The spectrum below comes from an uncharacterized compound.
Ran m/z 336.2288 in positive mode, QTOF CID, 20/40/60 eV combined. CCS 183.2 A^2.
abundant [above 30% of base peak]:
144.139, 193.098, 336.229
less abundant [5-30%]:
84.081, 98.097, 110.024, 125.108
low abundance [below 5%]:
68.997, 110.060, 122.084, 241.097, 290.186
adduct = [M+H]+
formula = C18H29N3O3
groups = amide; piperidine; pyrimidine
smiles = CCOCC1CCCN(C(=O)c2c(C)nc(C(C)(C)C)[nH]c2=O)C1
